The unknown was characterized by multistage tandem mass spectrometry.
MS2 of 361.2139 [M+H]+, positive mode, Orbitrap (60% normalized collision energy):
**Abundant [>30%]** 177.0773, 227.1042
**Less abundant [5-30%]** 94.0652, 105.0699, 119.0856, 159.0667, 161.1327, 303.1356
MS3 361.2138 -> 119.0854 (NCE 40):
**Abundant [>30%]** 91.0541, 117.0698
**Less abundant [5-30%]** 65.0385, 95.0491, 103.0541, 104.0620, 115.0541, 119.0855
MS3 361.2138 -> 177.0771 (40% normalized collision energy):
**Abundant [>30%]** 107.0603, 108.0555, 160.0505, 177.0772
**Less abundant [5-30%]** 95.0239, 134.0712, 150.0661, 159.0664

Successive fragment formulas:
C21H25N6+ -(C12H14N6)-> C9H11+
- What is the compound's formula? C21H24N6
- Putative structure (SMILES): CC(C)Cc1ccc(C(C)c2nc3nccc(-c4ccnn4C)n3n2)cc1
